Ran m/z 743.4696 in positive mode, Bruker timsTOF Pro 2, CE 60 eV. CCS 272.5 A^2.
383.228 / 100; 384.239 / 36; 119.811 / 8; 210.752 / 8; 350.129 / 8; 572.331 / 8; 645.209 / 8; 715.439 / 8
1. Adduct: [2M+Na]+
2. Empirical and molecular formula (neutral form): C21H32N2O3
